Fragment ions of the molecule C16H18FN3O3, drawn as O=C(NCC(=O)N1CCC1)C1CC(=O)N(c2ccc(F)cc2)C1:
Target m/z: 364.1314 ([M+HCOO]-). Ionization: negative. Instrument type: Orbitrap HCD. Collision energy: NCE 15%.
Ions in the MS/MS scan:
  44.9976 ... 22
  195.0764 ... 100
  318.1248 ... 27 (C16H17FN3O3-)
